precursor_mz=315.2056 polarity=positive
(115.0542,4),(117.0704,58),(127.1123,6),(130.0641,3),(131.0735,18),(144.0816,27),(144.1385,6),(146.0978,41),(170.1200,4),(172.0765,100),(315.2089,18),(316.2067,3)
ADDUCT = [M+H]+
FORMULA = C19H26N2O2
SMILES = c1c(C(=O)NCCCC2CCCCO2)[nH]c2ccc(C)c(C)c12
INSTRUMENT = Bruker timsTOF Pro 2
COLLISION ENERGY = stepped 20/40/60 eV
CCS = 183.3
